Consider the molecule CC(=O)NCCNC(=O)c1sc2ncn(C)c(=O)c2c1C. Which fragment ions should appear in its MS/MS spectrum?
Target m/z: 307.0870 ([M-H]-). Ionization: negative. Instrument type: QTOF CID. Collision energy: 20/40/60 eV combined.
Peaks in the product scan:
abundant, > 30 %: [179.028 [C8H7N2OS-],119.062]
less abundant, 5–30 %: [307.085 [C13H15N4O3S-],127.051 [C5H7N2O2-],94.996,70.996]
low abundance, ≤ 5 %: [108.999]
